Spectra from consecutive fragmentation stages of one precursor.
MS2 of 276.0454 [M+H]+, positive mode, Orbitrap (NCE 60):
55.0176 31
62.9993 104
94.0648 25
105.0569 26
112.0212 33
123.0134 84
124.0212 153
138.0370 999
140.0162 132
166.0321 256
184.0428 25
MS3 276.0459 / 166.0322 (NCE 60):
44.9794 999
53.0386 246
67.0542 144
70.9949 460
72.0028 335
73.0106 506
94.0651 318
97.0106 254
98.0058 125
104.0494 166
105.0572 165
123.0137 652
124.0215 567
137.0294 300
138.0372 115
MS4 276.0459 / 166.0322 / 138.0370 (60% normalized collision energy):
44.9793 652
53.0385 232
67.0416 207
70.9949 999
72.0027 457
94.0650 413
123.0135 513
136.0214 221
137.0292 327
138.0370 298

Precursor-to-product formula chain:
C11H15ClNO3S+, minus C3H7ClO2 gives C8H8NOS+, minus CO gives C7H8NS+
1. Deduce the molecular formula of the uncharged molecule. C11H14ClNO3S
2. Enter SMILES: CCOC(=O)C(=C(O)C(C)Cl)c1nc(C)cs1
